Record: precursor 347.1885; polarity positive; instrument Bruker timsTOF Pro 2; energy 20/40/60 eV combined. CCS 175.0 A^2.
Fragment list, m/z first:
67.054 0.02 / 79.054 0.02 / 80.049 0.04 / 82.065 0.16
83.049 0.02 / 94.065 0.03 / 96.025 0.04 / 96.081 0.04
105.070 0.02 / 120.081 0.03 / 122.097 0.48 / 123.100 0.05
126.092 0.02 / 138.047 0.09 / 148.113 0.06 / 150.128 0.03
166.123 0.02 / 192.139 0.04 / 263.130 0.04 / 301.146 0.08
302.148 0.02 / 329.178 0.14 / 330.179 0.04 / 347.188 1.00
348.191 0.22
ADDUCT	[M+H]+
FORMULA	C18H23FN4O2
SMILES	OC1(CN2CCC(Cc3nc(-c4ccc(F)cn4)no3)CC2)CCC1
